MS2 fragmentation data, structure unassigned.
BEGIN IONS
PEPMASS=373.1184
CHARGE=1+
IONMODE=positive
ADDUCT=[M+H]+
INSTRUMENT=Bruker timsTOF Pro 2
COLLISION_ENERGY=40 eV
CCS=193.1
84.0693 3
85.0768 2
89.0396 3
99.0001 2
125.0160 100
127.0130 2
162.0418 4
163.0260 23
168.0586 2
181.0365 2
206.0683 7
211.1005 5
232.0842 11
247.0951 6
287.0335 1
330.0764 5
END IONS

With [M+H]+ as the ion type, we get M = 373.1184 - 1.0073 = 372.1111.
Candidate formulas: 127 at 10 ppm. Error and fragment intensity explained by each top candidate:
C13H18FN6O4P 0.0 ppm, 100%
C12H14F2N8O4 +1.4 ppm, 100%
C15H16N8O2S -1.5 ppm, 100%
C14H20N4O6S +2.1 ppm, 100%
C17H17ClN6O2 +2.6 ppm, 100%
Fragment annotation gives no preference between C17H17ClN6O2 and C12H14F2N8O4; C17H17ClN6O2 is the formula (+2.6 ppm, RDBE 12).
Annotated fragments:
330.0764 C15H13ClN5O2+, loss of C2H5N
211.1005 C11H16ClN2+, loss of C6H2N4O2
162.0418 C6H4N5O+, loss of C11H14ClNO
125.0160 C7H6Cl+, loss of C10H12N6O2; chlorobenzyl
84.0693 C4H8N2+, loss of C13H10ClN4O2
The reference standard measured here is 3-{4-[(3-chlorophenyl)methyl]piperazine-1-carbonyl}-1H,6H,7H-pyrazolo[4,3-d]pyrimidin-7-one, C17H17ClN6O2, O=C(c1n[nH]c2c(=O)[nH]cnc12)N1CCN(Cc2cccc(Cl)c2)CC1.
